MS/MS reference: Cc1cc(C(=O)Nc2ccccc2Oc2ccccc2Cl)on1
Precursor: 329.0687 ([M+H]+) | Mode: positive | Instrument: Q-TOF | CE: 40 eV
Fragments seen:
peak_mz <- c(82.0288, 110.0239, 120.0450, 133.0522, 157.0523, 161.0478, 183.0678, 184.0759, 193.0527, 202.0743, 211.0643, 219.0453, 228.0201, 246.0329)
rel_int <- c(70, 100, 20, 4, 4, 7, 26, 46, 4, 10, 5, 5, 4, 6)
assignment <- c("C4H4NO+", "C5H4NO2+", "C7H6NO+", NA, NA, NA, NA, "C12H10NO+", NA, "C11H10N2O2+", NA, NA, "C13H7ClNO+", "C13H9ClNO2+")
